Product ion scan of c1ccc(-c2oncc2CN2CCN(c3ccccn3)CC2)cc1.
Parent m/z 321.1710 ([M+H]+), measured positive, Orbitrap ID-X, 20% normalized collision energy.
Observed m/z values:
mz,intensity
158.060,100
164.118,48
321.172,46
121.076,23
162.103,19
105.033,5
